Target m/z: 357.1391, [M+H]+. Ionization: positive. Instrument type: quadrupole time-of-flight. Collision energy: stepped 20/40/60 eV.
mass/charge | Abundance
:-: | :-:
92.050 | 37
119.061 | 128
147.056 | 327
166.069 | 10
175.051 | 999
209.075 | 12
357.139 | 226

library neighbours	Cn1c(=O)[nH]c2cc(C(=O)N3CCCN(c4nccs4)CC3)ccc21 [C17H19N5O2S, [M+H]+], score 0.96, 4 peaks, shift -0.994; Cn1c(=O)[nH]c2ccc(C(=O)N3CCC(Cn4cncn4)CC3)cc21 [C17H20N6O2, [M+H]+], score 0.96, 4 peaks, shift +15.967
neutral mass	356.1307
formula	C18H20N4O2S
fragments	175.051 C9H7N2O2+; 147.056 C8H7N2O+; 119.061 C7H7N2+
rdbe	11
smiles	c12cc(C(=O)N3CCCC(c4nc(C)cs4)C3)ccc1n(C)c(=O)[nH]2
name	1-methyl-5-[3-(4-methyl-1,3-thiazol-2-yl)piperidine-1-carbonyl]-2,3-dihydro-1H-1,3-benzodiazol-2-one
